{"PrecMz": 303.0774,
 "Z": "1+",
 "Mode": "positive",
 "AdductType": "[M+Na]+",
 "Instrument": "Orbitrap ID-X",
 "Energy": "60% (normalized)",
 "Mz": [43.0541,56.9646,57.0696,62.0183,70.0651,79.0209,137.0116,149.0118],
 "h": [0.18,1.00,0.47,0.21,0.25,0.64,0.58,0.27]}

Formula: C13H16N2O3S
Fragments: 70.0651 C4H8N+, 57.0696 C4H9+, 43.0541 C3H7+
Groups: carboxylic acid; amide; pyrrolidine; thiazole
Smiles: N1(C(=O)c2cscn2)C(C(=O)O)CC2CCCCC21
Name: 1-(1,3-thiazole-4-carbonyl)-octahydro-1H-indole-2-carboxylic acid
